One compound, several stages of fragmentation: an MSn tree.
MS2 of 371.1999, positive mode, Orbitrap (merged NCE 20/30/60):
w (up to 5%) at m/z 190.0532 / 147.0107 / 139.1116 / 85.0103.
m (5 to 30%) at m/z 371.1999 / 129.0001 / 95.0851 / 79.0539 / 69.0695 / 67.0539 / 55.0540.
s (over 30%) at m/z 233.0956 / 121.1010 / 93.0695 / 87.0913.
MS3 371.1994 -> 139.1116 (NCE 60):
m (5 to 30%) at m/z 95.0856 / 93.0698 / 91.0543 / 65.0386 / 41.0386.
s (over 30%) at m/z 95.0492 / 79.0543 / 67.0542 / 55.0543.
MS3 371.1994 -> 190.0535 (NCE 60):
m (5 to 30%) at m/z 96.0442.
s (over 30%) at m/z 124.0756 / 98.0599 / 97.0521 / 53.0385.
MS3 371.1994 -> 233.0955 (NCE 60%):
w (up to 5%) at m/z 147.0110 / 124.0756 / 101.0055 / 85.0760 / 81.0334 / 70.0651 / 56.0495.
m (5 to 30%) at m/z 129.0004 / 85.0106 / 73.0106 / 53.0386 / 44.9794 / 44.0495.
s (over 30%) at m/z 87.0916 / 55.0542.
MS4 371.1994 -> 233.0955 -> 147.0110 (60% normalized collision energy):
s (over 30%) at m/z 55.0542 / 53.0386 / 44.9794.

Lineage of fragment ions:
C18H31N2O4S+ -(C9H16N2O3S)-> C9H15O+
C18H31N2O4S+ -(C11H19NO)-> C7H12NO3S+
C18H31N2O4S+ -(C9H14O)-> C9H17N2O3S+ -(C4H10N2)-> C5H7O3S+
1. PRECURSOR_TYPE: [M+H]+
2. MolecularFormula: C18H30N2O4S
3. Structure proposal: O=C(CCC1CCCCC1)N1CCN(C(=O)C2CCS(=O)(=O)C2)CC1
